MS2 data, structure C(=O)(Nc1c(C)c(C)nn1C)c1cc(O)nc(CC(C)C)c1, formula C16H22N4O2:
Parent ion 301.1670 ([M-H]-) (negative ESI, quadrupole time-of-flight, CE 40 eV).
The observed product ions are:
Ion m/z, Relative intensity, annotation
107.038, 7, 
122.097, 100, C8H12N-
150.092, 78, C9H12NO-
258.112, 4, C13H14N4O2-
301.168, 18, C16H21N4O2-
